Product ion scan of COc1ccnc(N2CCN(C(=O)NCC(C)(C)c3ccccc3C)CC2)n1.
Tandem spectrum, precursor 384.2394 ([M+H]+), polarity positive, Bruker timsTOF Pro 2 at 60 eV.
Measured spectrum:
152.082 999
109.040 251
95.061 139
178.098 120
83.061 110
105.070 106
124.088 87
96.045 82
137.061 75
179.094 69
126.067 50
111.056 48
91.055 46
150.067 41
119.049 37
93.046 34
78.035 31
70.030 28
136.051 25
163.075 23
CCS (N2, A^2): 186.9
